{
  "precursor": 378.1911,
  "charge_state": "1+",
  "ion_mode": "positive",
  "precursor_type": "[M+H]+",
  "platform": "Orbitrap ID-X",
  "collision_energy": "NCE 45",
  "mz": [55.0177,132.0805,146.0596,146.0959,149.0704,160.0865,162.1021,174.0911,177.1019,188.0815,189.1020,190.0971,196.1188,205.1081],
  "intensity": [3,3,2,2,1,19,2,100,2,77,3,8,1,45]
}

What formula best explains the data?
C21H23N5O2
What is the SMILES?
Cc1nc2c(cc1C(=O)NC(C)c1ccc3c(c1)CCC(=O)N3)c(C)nn2C
